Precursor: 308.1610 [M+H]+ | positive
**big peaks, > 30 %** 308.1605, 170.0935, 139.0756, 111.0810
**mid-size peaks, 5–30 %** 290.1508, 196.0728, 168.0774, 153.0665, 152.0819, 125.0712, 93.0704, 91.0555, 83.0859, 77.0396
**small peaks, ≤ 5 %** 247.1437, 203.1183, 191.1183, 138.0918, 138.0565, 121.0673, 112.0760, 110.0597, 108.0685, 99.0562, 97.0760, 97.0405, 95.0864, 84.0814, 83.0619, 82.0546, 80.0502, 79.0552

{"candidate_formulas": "C15H21N3O4 (+1.7 ppm), C18H20F3N (-3.5 ppm), C13H18FN7O (-6.4 ppm), C12H25N3O4S (-9.3 ppm), C13H20F3N3O2 (+9.6 ppm); 21 CHNOPSFCl formulas within 10 ppm", "formula": "C15H21N3O4", "smiles": "O1CCC2(C(=O)N3CCC(c4n[nH]c(=O)o4)CC3)CCCC12", "instrument": "Bruker timsTOF Pro 2", "collision_energy": "20/40/60 eV combined", "ccs": "169.5"}
